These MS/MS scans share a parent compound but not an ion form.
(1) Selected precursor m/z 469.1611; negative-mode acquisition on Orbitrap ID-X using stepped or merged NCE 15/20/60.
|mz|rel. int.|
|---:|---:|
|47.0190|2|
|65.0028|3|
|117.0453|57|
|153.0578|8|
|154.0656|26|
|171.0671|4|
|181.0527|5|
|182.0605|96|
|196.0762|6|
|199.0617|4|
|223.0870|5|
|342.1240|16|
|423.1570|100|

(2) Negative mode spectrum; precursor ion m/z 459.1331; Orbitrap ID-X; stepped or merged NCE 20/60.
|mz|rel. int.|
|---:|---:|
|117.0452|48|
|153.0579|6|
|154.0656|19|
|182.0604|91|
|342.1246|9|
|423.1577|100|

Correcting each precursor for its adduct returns 424.1629 from 469.1611 as [M+HCOO]-, 424.1637 from 459.1331 as [M+Cl]-.
{"formula": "C24H20N6O2", "fragments": "from the [M+Cl]- precursor, 423.1577 C24H19N6O2-; 117.0452 C7H5N2-", "smiles": "Cc1ccc(-c2cc(C(=O)NCc3nncn3-c3ccccc3)c3c(C)noc3n2)cc1"}
